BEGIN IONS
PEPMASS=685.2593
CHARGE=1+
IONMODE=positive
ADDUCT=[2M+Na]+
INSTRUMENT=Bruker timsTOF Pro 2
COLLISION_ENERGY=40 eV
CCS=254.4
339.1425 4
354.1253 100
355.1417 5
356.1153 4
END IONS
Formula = C17H21N3O2S
